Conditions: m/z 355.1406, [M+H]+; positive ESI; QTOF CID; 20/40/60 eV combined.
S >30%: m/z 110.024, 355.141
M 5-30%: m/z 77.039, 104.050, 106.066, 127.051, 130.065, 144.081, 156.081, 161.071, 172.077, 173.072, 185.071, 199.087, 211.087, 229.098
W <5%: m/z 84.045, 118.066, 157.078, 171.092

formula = C18H18N4O4
smiles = c1ccc(-n2cc(OC3COCC3NC(=O)c3nocc3C)cn2)cc1
